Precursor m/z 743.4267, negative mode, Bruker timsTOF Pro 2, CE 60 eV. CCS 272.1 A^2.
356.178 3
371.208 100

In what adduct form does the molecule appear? [2M-H]-. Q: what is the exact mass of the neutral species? 372.2161. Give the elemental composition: C20H28N4O3. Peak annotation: 371.208 C20H27N4O3-.
